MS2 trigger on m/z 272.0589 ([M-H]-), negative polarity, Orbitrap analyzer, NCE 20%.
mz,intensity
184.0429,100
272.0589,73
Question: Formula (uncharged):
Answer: C11H15NO5S
Question: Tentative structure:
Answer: Cc1ccc(S(=O)(=O)NCC(O)C(=O)O)c(C)c1
